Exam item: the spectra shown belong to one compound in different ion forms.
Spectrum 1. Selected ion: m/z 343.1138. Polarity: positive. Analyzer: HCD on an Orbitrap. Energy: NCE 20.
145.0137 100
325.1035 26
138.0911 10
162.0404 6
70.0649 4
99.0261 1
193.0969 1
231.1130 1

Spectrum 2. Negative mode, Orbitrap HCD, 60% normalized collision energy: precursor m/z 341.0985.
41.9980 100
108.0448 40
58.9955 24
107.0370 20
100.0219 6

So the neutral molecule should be 342.1065 from 343.1138 as [M+H]+; 342.1058 from 341.0985 as [M-H]-.
Chemical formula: C15H22N2O3S2. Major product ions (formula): from the [M-H]- precursor, 108.0448 C6H6NO-; 107.0370 C6H5NO-; 100.0219 C4H6NS-; 58.9955 C2H3S-; 41.9980 CNO-. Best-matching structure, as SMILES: CCOc1ccccc1NC(=O)NCC1(O)CSCCSC1.
